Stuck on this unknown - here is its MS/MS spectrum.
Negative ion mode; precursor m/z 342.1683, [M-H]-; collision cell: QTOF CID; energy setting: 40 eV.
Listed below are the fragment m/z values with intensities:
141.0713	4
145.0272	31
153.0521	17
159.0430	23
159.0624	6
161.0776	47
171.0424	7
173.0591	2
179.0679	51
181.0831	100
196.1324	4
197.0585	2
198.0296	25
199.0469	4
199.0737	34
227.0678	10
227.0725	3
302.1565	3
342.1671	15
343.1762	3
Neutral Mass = 343.1759
Formula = C18H24F3NO2
Rdbe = 6
Groups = amide, benzene ring, trifluoromethyl
Smiles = CCC(Cc1ccc(C(F)(F)F)cc1)C(=O)NCC1CCCOC1
